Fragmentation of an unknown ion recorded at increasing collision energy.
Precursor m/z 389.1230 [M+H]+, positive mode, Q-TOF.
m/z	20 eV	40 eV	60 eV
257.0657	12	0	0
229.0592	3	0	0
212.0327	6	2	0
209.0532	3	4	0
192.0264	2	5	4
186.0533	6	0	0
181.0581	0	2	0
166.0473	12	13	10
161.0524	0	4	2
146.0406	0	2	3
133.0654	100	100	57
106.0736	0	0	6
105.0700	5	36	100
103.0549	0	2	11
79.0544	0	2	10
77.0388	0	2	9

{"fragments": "257.0657 C10H8F3N4O+; 105.0700 C8H9+; 79.0544 C6H7+", "formula": "C19H15F3N4O2", "smiles": "O=C(NC1CCOc2ccccc21)c1cn(-c2ccccc2C(F)(F)F)nn1"}
